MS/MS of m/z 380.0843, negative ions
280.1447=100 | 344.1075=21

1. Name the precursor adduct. [M+Cl]-
2. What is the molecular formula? C17H19N3O3S
3. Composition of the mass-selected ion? C17H19ClN3O3S-
4. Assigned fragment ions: 344.1075 C17H18N3O3S-; 280.1447 C17H18N3O-
5. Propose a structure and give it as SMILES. Cc1cc2c(cc1NC(=O)Cc1ccccc1)N(C)S(=O)(=O)N2C
6. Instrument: Orbitrap ID-X
7. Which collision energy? NCE 20
